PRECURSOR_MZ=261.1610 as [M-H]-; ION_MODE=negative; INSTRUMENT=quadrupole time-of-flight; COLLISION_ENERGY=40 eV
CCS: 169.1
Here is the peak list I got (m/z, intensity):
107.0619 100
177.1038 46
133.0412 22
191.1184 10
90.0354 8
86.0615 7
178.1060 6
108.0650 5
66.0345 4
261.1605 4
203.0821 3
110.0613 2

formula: C15H22N2O2
groups: amide, benzene ring
smiles: CCCCC(=O)Nc1cccc(NC(=O)C(C)C)c1
